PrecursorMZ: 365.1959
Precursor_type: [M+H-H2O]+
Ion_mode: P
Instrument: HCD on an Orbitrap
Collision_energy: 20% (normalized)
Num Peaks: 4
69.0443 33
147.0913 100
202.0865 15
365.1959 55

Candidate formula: C21H26N4O3. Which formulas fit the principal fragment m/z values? 202.0865 C12H12NO2+, 147.0913 C9H11N2+, 69.0443 C3H5N2+. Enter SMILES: c1ccn(CC2CC(O)C(NC(=O)c3cccc4c3ccn4CCOC)C2)n1.
